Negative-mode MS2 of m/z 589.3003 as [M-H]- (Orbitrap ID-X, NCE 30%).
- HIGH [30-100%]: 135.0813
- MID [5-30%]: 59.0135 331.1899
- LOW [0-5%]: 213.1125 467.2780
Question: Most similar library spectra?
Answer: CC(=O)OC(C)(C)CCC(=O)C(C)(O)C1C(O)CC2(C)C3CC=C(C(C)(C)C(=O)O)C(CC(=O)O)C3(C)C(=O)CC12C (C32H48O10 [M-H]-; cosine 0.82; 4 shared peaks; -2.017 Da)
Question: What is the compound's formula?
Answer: C32H46O10
Question: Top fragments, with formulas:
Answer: 331.1899 C20H27O4-; 135.0813 C9H11O-; 59.0135 C2H3O2-
Question: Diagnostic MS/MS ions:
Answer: 59.0135 = acetate or sugar cross-ring ion
Question: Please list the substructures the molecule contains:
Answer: carboxylic acid, ester, ketone, alcohol
Question: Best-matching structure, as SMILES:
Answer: OC(C)(C(=O)C=CC(C)(C)OC(C)=O)C1C(O)CC2(C)C3CC=C(C(C)(C)C(=O)O)C(CC(=O)O)C3(C)C(=O)CC12C
